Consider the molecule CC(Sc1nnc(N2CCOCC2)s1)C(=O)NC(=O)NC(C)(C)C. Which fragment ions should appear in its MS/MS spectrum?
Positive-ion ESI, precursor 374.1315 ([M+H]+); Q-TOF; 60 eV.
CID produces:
| ProductMz | RelativeIntensity |
| ---: | ---: |
| 69.0447 | 44 |
| 86.0061 | 31 |
| 86.0602 | 24 |
| 113.0713 | 100 |
| 114.0554 | 23 |
| 130.0325 | 48 |
| 154.0980 | 14 |
| 203.0185 | 18 |
